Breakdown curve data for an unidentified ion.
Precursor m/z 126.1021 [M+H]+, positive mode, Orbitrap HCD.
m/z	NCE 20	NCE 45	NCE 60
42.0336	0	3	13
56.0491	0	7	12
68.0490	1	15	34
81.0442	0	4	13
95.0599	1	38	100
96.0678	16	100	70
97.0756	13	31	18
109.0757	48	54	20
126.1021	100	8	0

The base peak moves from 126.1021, C6H12N3+, at the lowest energy to 95.0599, C5H7N2+, at the highest.
{"fragments": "109.0757 C6H9N2+, 97.0756 C5H9N2+, 96.0678 C5H8N2+, 95.0599 C5H7N2+, 81.0442 C4H5N2+, 42.0336 C2H4N+", "formula": "C6H11N3", "class": "Organoheterocyclic compounds / Azoles", "smiles": "Cn1cncc1CCN", "name": "3-Methylhistamine"}
